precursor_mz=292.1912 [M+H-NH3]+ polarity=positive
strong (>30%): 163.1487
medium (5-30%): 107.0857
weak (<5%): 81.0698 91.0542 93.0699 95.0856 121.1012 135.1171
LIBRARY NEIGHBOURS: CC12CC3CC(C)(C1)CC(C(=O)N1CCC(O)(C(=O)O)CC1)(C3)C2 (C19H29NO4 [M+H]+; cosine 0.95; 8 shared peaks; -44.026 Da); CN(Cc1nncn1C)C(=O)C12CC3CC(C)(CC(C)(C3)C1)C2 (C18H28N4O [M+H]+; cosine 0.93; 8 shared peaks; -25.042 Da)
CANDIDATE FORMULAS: C17H28N2O3 (+1.6 ppm), C15H30F2N2S (+2.3 ppm), C11H29N6O2P (+4.9 ppm), C10H25FN8O2 (+6.6 ppm), C14H32N2O3S (-9.4 ppm); 14 CHNOPSFCl formulas within 10 ppm
FORMULA: C17H28N2O3
FRAGMENTS: 163.1487 C12H19+; 107.0857 C8H11+
RDBE: 5
GROUPS: amide, methoxy
NAME: 2-[(3,5-dimethyladamantan-1-yl)formamido]-3-methoxypropanamide
SMILES: O(C)CC(NC(=O)C12CC3CC(C)(CC(C)(C3)C1)C2)C(N)=O
INSTRUMENT: Bruker timsTOF Pro 2
COLLISION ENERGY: 40 eV
CCS: 169.2
